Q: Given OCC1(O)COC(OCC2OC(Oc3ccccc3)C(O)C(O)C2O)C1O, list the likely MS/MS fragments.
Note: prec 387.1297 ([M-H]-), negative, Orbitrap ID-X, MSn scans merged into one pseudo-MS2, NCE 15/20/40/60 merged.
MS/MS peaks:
Intense (> 30 %): m/z 59.014, 71.014, 89.024, 93.034, 125.024, 233.066, 293.086
Moderate (5–30 %): m/z 115.040
